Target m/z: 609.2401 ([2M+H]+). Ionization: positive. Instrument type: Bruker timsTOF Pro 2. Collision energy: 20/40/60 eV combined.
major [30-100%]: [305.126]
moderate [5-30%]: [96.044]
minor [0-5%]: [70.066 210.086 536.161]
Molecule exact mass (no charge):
304.1172
Top-ranked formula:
C14H16N4O4
Q: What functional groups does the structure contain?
amide; pyridine; pyrrolidine
Any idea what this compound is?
5-methyl-3-{2-oxo-2-[(3R)-3-(pyridin-4-yloxy)pyrrolidin-1-yl]ethyl}-2,3-dihydro-1,3,4-oxadiazol-2-one
Annotated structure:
Cc1nn(CC(=O)N2CCC(Oc3ccncc3)C2)c(=O)o1
